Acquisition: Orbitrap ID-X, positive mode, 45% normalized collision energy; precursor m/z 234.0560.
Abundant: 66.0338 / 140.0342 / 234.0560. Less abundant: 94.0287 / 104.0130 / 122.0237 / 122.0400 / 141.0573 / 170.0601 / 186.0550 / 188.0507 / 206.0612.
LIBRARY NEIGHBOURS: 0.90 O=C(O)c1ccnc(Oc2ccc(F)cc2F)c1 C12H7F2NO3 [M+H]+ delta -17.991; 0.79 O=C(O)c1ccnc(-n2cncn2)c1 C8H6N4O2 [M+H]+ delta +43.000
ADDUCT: [M+H]+
FORMULA: C12H8FNO3
PRECURSOR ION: C12H9FNO3+
GROUPS: carboxylic acid, benzene ring, pyridine, aryl fluoride
SMILES: O=C(O)c1ccnc(Oc2ccccc2F)c1
